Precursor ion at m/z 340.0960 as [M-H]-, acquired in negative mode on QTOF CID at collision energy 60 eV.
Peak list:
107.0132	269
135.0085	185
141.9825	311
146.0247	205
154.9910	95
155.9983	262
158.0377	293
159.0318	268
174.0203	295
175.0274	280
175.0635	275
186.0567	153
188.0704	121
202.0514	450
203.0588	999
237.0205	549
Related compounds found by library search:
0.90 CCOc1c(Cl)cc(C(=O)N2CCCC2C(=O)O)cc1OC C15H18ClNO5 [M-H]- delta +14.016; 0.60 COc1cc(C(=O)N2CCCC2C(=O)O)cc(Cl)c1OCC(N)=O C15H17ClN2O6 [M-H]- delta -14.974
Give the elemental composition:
C16H20ClNO5
Looking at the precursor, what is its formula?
C16H19ClNO5-
How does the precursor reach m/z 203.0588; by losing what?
C5H10ClO2
Molecular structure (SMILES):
CCCOc1c(Cl)cc(C(=O)N2CCCC2C(=O)O)cc1OC
